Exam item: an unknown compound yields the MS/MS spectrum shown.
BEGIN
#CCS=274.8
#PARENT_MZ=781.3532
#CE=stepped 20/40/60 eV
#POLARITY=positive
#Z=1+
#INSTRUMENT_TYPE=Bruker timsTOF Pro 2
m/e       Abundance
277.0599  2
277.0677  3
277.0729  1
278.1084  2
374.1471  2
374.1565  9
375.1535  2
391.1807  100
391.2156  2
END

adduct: [2M+H]+
neutral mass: 390.1726
precursor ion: C38H53N8O6S2+
formula: C19H26N4O3S
rdbe: 9
groups: amide, sulfone, primary amine, benzene ring, piperidine, imidazole
smiles: c12cc(C(=O)N3CCCCC3CN)ccc1n(C1CCS(=O)(=O)C1)c(C)n2
